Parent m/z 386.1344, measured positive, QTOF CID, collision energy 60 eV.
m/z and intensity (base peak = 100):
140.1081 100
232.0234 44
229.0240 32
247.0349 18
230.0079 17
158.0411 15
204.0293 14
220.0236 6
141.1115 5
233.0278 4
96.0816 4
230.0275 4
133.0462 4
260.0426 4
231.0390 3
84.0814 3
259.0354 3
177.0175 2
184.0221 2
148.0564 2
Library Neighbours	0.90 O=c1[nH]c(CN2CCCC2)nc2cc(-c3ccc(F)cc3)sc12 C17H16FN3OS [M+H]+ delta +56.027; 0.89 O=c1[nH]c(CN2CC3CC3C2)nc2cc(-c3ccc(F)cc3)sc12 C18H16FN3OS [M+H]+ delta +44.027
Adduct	[M+H]+
Candidate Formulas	C20H17F6N (+1.6 ppm), C20H20FN3O2S (+2.8 ppm), C13H22F6NO3P (+7.7 ppm); 121 CHNOPSFCl formulas within 10 ppm
Formula	C20H20FN3O2S
Smiles	c1(F)ccc(-c2cc3nc(CN4CCOC5CCCC54)[nH]c(=O)c3s2)cc1
